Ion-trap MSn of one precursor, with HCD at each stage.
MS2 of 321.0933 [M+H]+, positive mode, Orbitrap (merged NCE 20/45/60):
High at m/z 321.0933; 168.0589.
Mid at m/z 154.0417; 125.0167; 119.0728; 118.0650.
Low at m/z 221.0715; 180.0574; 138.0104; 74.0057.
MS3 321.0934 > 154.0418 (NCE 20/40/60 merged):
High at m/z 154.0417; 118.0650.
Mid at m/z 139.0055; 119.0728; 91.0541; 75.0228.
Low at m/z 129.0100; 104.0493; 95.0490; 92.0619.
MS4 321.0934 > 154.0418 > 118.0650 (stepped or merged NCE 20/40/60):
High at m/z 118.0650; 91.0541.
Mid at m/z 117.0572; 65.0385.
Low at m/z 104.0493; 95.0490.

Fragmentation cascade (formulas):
C15H18ClN4S+ -(C7H9N3S)-> C8H9ClN+ -(ClH)-> C8H8N+
{"formula": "C15H17ClN4S", "smiles": "C1CC1c1nnc(N2CCN(c3cccc(Cl)c3)CC2)s1"}
